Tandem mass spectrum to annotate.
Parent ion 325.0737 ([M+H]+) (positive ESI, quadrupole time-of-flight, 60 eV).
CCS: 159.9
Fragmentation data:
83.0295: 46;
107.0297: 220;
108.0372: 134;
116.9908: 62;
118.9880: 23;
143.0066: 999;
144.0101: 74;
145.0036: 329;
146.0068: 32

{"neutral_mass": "324.0653", "precursor_ion": "C13H14ClF4N2O+", "fragments": "108.0372 C7H5F+; 107.0297 C7H4F+", "formula": "C13H13ClF4N2O", "rdbe": "6", "groups": "amide, tertiary amine, benzene ring, pyrrolidine, trifluoromethyl, aryl fluoride, aryl chloride", "smiles": "NC(=O)C1CN(Cc2c(F)cccc2Cl)CC1C(F)(F)F"}
